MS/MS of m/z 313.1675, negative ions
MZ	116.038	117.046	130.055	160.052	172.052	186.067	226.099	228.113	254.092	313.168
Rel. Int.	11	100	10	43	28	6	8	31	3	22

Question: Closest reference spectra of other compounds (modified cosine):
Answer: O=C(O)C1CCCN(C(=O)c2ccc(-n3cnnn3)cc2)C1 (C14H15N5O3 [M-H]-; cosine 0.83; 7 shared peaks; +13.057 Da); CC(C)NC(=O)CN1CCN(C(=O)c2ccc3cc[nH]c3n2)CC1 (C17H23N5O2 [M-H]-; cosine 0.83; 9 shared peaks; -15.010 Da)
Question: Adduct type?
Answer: [M-H]-
Question: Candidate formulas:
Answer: C17H22N4O2 (+1.6 ppm), C16H27ClN2O2 (-4.2 ppm), C15H21F3N4 (+9.4 ppm); 28 CHNOPSFCl formulas within 10 ppm
Question: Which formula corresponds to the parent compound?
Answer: C17H22N4O2
Question: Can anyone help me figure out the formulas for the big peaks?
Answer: 228.113 C13H14N3O-, 160.052 C8H6N3O-, 117.046 C7H5N2-
Question: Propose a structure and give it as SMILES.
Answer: CCCNC(=O)C1CCN(C(=O)c2cccc3[nH]ncc23)CC1
Question: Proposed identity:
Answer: 1-(1H-indazole-4-carbonyl)-N-propylpiperidine-4-carboxamide
Question: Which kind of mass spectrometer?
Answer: Bruker timsTOF Pro 2
Question: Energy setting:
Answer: 40 eV
Question: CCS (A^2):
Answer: 176.7
